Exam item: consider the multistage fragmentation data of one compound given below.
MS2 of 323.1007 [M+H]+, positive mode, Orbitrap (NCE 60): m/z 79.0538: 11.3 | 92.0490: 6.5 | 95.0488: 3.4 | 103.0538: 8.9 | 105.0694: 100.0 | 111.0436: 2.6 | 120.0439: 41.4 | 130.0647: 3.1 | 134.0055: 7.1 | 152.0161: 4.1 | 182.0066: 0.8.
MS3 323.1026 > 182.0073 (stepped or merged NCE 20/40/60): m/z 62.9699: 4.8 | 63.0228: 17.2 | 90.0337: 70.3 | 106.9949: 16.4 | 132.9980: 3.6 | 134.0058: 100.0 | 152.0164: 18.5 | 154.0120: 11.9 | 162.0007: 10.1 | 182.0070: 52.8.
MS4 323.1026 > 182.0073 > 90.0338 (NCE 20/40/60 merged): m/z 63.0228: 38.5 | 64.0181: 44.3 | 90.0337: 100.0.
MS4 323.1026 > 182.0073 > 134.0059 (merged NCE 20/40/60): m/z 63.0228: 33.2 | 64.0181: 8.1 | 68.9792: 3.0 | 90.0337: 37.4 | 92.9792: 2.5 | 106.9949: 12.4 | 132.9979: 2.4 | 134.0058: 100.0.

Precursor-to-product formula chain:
C16H17F2N2OS+ -(C8H12FN)-> C8H5FNOS+ -(C2HFOS)-> C6H4N+
C16H17F2N2OS+ -(C8H12FN)-> C8H5FNOS+ -(CHFO)-> C7H4NS+
{"formula": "C16H16F2N2OS", "class": "N-phenylthioureas", "smiles": "FC(F)Oc1ccccc1NC(=S)NCCc1ccccc1"}
